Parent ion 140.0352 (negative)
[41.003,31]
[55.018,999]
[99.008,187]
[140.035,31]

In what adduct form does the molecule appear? [M-H]-. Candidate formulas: C4H9F2NS (+0.7 ppm), C6H7NO3 (-0.8 ppm). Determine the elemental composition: C6H7NO3. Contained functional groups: carboxylic acid. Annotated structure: Cc1nocc1CC(=O)O. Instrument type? Orbitrap ID-X. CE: NCE 20.
